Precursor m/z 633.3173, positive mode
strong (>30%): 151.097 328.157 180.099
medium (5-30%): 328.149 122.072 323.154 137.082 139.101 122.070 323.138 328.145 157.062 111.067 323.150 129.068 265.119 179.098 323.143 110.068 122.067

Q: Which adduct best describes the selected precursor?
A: [2M+Na]+
Q: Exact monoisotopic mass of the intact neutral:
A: 305.1627
Q: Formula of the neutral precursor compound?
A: C17H23NO4
Q: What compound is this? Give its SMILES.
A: COc1cccc(C(C)CC(=O)N2CCC(C(=O)O)CC2)c1
Q: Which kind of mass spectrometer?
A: Bruker timsTOF Pro 2
Q: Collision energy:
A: 60 eV
Q: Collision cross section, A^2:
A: 237.0
